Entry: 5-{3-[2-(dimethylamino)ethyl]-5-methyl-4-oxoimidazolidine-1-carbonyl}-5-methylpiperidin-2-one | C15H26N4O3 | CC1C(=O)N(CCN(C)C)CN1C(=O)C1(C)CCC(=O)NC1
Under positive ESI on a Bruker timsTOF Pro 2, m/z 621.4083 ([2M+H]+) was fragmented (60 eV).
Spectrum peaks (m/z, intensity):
strong (>30%): 311.2087 [C15H27N4O3+]
medium (5-30%): 101.1081 [C5H13N2+] 127.0872 [C6H11N2O+] 183.1121 [C9H15N2O2+] 266.1493 [C13H20N3O3+] 195.1150 72.0820 [C4H10N+]
Collision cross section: 236.6
